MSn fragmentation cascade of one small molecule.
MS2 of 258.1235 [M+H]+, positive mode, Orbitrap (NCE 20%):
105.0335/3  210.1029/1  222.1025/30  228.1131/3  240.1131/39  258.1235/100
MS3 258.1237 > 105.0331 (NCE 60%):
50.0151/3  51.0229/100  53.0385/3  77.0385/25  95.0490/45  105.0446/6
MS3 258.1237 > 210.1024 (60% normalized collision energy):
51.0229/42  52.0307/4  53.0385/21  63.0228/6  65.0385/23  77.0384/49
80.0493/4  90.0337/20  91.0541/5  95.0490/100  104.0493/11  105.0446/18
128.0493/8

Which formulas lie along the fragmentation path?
C14H16N3O2+ -(C7H11N3O)-> C7H5O+
C14H16N3O2+ -(CH4O2)-> C13H12N3+
formula	C14H15N3O2
smiles	C1CCOC1c1cc(NC(=O)c2ccccc2)[nH]n1
name	N-[3-(oxolan-2-yl)-1H-pyrazol-5-yl]benzamide
